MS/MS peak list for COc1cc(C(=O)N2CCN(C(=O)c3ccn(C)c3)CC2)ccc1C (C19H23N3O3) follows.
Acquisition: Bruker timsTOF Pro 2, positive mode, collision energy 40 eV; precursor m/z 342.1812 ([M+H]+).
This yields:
80.051 ... 3 "C5H6N+"; 91.055 ... 5 "C7H7+"; 108.045 ... 100 "C6H6NO+"; 121.066 ... 6 "C8H9O+"; 149.061 ... 23 "C9H9O2+"
Collision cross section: 189.0
